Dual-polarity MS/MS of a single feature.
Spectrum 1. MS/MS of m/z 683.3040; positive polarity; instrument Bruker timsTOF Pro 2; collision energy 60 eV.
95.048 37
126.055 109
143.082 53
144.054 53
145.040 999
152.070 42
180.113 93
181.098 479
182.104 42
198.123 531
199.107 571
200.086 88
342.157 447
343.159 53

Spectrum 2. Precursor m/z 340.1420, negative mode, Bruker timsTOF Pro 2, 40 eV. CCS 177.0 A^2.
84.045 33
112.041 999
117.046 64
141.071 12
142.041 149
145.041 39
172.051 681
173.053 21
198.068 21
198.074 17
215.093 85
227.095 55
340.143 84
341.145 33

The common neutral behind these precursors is 341.1484 from 683.3040 as [2M+H]+, 341.1493 from 340.1420 as [M-H]-.
Q: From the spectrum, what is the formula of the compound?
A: C17H19N5O3
Q: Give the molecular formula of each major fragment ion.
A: from the [M-H]- precursor, 215.093 C11H11N4O-, 172.051 C9H6N3O-, 142.041 C8H4N3-, 117.046 C7H5N2-, 112.041 C5H6NO2-
Q: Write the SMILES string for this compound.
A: CNC(=O)C1CC(=O)N(C2CN(C(=O)c3c[nH]c4cccnc34)C2)C1
